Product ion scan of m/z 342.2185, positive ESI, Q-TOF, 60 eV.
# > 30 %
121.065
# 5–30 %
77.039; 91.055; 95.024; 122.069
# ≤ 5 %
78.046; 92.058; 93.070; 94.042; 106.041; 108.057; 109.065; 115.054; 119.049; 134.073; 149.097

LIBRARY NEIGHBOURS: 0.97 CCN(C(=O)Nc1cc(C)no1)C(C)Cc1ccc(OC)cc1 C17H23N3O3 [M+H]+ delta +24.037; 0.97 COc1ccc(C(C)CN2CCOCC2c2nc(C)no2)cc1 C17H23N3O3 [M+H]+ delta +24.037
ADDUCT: [M+H]+
FORMULA: C20H27N3O2
FRAGMENTS: 121.065 C8H9O+, 95.024 C4H3N2O+, 91.055 C7H7+
DIAGNOSTIC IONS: 121.065 = methoxybenzyl; 91.055 = benzyl/tropylium; 77.039 = phenyl
SMILES: COc1ccc(CC(C)N(C)C(=O)c2ccnn2C2CCCC2)cc1
